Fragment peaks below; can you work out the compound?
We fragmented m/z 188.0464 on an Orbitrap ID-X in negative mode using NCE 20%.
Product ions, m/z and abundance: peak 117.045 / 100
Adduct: [M-H]-
Neutral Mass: 189.0538
Formula: C9H7N3O2
Rdbe: 8
Smiles: O=C(O)c1ccccc1-n1cncn1
Name: 2-(1H-1,2,4-triazol-1-yl)benzoic acid
